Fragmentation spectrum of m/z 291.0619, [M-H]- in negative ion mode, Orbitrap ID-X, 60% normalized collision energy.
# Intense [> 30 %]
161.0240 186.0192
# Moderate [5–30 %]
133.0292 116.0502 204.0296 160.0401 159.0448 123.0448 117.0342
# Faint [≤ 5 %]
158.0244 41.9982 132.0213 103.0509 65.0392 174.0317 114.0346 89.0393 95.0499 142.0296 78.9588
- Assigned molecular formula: C13H12N2O6
- Can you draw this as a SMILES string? NC(CNC(=O)c1cc2ccc(O)cc2oc1=O)C(=O)O
- Title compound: HADA
